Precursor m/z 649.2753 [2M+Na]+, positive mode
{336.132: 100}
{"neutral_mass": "313.1426", "formula": "C17H19N3O3", "fragments": "336.132 C17H19N3NaO3+", "instrument": "Bruker timsTOF Pro 2", "collision_energy": "40 eV", "ccs": "257.8"}
